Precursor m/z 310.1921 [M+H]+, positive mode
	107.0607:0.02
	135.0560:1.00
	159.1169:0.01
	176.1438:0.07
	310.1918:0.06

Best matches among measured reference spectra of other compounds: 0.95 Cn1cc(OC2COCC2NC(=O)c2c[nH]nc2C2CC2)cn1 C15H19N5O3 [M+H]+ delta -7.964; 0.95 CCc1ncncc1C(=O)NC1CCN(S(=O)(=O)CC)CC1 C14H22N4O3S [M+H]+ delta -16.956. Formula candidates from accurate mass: C19H23N3O (+2.3 ppm), C17H28NO2P (-3.0 ppm), C13H25F2N3O3 (-5.1 ppm); 16 CHNOPSFCl formulas within 10 ppm. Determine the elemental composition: C19H23N3O. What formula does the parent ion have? C19H24N3O+. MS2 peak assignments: 176.1438 C12H18N+; 135.0560 C7H7N2O+. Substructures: amide; benzene ring; pyrrolidine. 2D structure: n1ccnc(CCC(=O)N2CCCC2c2cc(C)ccc2C)c1. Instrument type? Bruker timsTOF Pro 2. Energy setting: 20 eV. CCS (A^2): 176.5.
